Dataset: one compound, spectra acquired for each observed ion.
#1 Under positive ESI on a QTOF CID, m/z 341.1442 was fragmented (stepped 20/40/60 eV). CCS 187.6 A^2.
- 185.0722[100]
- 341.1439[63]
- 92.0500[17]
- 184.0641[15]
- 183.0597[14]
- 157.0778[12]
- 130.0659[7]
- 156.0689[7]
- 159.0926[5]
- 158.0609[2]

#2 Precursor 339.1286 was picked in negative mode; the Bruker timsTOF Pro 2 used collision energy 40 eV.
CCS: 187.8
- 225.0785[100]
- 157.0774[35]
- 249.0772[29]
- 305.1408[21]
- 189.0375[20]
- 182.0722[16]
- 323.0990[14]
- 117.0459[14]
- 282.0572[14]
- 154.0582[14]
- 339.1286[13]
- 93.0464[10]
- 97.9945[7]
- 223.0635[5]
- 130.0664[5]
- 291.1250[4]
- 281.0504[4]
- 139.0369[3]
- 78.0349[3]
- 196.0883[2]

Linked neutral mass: 340.1369 from 341.1442 as [M+H]+, 340.1359 from 339.1286 as [M-H]-
What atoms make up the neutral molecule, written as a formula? C18H20N4OS. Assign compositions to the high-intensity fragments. from the [M-H]- precursor, 323.0990 C17H15N4OS-; 282.0572 C14H10N4OS-; 182.0722 C11H8N3-; 157.0774 C10H9N2-; 154.0582 C7H10N2S-. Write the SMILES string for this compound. CC(C)(C)c1cnc(NC(=O)c2cccn2Cc2ccncc2)s1.
